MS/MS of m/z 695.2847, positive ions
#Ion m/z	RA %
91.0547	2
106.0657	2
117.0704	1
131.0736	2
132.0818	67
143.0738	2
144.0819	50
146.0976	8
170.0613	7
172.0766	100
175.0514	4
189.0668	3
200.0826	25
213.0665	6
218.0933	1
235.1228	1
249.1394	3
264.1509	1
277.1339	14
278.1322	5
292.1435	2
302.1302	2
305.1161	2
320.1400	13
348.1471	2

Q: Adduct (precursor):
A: [2M+H]+
Q: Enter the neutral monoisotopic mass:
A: 347.1382
Q: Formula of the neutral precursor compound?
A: C19H17N5O2
Q: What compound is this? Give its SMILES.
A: Cc1ccc(-n2nnc(C(=O)Nc3ccc4c(c3)C(=O)NC4)c2C)cc1
Q: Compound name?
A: 5-methyl-1-(4-methylphenyl)-N-(3-oxo-2,3-dihydro-1H-isoindol-5-yl)-1H-1,2,3-triazole-4-carboxamide
Q: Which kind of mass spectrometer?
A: Bruker timsTOF Pro 2
Q: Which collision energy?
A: 60 eV
Q: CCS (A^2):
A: 277.6
